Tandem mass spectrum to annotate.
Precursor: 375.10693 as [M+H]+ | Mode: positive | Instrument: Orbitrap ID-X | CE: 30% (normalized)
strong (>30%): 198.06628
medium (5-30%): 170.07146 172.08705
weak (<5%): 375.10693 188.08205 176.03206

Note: [M+H]+ assumed; M = 375.10693 - 1.0073 = 374.0997 Da.
Elemental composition C18H13F3N4O2 (+1.6 ppm, RDBE 13), picked from 75 formulas within 5 ppm.
Here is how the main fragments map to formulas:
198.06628 C11H8N3O+, loss of C7H6F3NO
172.08705 C10H10N3+, loss of C8H4F3NO2
170.07146 C10H8N3+, loss of C8H6F3NO2
Proposed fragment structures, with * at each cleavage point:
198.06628 *C(=O)c1cccc(Nc2ncccn2)c1
172.08705 *c1cccc(Nc2ncccn2)c1
170.07146 *c1cccc(Nc2ncccn2)c1
In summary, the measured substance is O=C(Nc1ccc(OC(F)F)cc1F)c1cccc(Nc2ncccn2)c1, of composition C18H13F3N4O2.
